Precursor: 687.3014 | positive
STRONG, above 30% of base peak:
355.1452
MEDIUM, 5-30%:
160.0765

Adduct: [2M+Na]+
Formula: C18H24N2O2S
Smiles: O=S(=O)(CCCC1CCCC1)Cc1ccn(-c2ccccc2)n1
Instrument: Bruker timsTOF Pro 2
Collision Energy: 40 eV
Ccs: 250.0
